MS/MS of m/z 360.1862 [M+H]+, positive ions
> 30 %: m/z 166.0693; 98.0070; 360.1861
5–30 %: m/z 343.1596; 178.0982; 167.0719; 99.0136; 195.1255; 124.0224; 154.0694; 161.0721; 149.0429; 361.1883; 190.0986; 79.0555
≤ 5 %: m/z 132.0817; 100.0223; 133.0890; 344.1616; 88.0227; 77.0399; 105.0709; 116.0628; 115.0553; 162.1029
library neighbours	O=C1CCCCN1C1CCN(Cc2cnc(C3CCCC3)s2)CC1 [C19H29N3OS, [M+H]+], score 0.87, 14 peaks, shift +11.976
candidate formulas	C13H29NO10 (-0.6 ppm), C18H25N5OS (+2.6 ppm), C14H30FNO6S (+3.2 ppm); 48 CHNOPSFCl formulas within 10 ppm
formula	C18H25N5OS
precursor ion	C18H26N5OS+
smiles	NC(=O)c1cnn2c1CC(CNCc1cnc(C3CCCC3)s1)CC2
instrument	Bruker timsTOF Pro 2
collision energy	20/40/60 eV combined
ccs	179.8
